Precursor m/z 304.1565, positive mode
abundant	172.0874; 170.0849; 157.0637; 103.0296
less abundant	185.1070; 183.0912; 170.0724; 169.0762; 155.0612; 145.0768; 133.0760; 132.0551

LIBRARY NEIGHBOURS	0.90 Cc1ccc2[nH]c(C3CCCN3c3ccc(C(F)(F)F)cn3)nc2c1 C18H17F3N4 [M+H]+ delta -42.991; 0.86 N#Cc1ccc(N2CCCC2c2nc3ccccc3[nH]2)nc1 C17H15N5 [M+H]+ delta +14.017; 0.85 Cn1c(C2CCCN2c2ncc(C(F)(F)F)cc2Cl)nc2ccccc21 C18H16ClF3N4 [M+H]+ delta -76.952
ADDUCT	[M+H]+
NEUTRAL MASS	303.1484
FORMULA	C18H17N5
GROUPS	nitrile, benzene ring, pyridine, pyrrolidine, imidazole
SMILES	C1CC(c2nc3cc(C)ccc3[nH]2)N(c2ccc(C#N)cn2)C1
NAME	6-[2-(5-methyl-1H-1,3-benzodiazol-2-yl)pyrrolidin-1-yl]pyridine-3-carbonitrile
INSTRUMENT	Bruker timsTOF Pro 2
COLLISION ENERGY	60 eV
CCS	177.7
